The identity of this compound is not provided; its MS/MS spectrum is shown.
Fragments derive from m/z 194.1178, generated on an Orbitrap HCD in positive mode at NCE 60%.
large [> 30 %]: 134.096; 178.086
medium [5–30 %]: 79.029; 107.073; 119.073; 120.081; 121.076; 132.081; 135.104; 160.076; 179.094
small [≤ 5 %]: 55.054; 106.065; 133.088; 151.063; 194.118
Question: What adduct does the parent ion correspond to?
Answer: [M+H]+
Question: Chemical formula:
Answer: C11H15NO2
Question: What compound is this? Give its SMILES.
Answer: OC(=O)c1ccc(C(C)C)nc1CC
